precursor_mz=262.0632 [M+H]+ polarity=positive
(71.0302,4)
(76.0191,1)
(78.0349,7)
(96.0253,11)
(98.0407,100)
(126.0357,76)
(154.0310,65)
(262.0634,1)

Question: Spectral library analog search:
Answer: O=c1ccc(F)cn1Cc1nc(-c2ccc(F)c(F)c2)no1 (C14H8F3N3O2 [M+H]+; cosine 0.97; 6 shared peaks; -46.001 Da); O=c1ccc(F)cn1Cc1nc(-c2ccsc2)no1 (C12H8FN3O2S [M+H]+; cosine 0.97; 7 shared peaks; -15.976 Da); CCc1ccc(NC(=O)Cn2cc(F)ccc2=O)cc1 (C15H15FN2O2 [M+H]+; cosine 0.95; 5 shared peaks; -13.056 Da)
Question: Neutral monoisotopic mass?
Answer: 261.0550
Question: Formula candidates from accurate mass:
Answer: C7H11F4N3OS (+0.1 ppm), C11H13ClFNO3 (-3.4 ppm), C12H8FN3O3 (+3.7 ppm); 32 CHNOPSFCl formulas within 10 ppm
Question: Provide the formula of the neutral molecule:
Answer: C12H8FN3O3
Question: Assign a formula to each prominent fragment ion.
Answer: 126.0357 C6H5FNO+; 98.0407 C5H5FN+; 96.0253 C5H3FN+
Question: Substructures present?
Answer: pyridine; furan; aryl fluoride
Question: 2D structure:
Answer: O=c1ccc(F)cn1Cc1nc(-c2ccoc2)no1
Question: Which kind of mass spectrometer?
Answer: Bruker timsTOF Pro 2
Question: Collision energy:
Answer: stepped 20/40/60 eV
Question: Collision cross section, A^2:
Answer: 153.6
